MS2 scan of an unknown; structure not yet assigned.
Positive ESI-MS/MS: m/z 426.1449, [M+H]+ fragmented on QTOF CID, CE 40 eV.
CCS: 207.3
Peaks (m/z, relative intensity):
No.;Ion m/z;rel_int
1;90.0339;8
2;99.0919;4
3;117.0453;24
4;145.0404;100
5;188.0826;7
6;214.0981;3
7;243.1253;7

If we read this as [M+H]+, the neutral should be 426.1449 - 1.0073 = 425.1376 Da.
formula_candidates=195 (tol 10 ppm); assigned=C20H20ClN7O2; error=+2.2 ppm; rdbe=14
Which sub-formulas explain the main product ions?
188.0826 C10H10N3O+, loss of C10H11ClN4O
145.0404 C8H5N2O+, loss of C12H16ClN5O
117.0453 C7H5N2+, loss of C13H16ClN5O2
99.0919 C5H11N2+, loss of C15H10ClN5O2
90.0339 C6H4N+, loss of C14H17ClN6O2
Spectrum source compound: C(=O)(CN1CCN(C(=O)c2cccc(-n3cnnn3)c2)CC1)Nc1ccccc1Cl, C20H20ClN7O2.
